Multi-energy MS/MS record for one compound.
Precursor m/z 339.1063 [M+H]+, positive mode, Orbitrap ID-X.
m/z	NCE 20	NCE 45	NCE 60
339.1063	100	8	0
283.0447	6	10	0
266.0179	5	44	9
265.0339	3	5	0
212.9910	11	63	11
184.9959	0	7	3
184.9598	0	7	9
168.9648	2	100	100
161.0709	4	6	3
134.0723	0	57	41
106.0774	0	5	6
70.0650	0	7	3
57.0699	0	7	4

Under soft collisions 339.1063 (C16H24BrN2O+) leads; under hard collisions 168.9648 (C7H6Br+) leads.
{"fragments": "266.0179 C12H13BrNO+, 212.9910 C9H10BrO+, 168.9648 C7H6Br+, 134.0723 C9H10O+", "formula": "C16H23BrN2O", "smiles": "CCOc1ccc(Br)cc1CNC1CN2CCC1CC2"}
